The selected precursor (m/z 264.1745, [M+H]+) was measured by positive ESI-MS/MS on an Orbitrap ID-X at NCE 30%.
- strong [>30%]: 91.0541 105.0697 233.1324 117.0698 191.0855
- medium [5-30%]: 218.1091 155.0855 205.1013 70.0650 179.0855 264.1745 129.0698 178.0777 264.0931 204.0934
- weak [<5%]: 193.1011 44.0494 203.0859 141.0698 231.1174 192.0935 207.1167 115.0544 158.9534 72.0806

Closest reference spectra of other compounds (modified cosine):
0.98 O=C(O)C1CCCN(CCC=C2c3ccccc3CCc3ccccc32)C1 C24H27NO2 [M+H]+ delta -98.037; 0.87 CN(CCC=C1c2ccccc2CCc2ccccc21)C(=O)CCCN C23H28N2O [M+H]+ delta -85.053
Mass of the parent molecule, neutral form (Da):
263.1674
Candidate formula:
C19H21N
MS2 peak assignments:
233.1324 C18H17+; 191.0855 C15H11+; 117.0698 C9H9+; 105.0697 C8H9+; 91.0541 C7H7+
Characteristic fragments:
91.0541 = benzyl/tropylium
Which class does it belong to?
Benzenoids / Dibenzocycloheptenes
What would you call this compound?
nortriptyline
SMILES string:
CNCCC=C1c2ccccc2CCc2ccccc21
